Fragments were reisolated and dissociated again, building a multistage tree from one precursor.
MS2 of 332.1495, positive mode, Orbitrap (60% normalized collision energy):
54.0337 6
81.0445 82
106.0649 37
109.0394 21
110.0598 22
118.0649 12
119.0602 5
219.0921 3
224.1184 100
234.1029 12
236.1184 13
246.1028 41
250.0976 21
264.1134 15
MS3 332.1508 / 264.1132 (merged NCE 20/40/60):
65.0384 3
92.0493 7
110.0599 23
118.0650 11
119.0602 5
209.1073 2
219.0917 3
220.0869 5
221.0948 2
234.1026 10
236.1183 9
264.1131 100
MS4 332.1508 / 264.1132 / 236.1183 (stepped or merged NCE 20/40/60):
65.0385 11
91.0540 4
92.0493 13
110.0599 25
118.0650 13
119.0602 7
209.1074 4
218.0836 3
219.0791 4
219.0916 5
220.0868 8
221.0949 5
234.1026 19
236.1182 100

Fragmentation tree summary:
C19H18N5O+, minus C3H4N2 gives C16H14N3O+, minus CO gives C15H14N3+
So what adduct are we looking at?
[M+H]+
Candidate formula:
C19H17N5O
Suggested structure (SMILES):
Cc1cccn2cc(-c3ccccc3NC(=O)Cn3cccn3)nc12
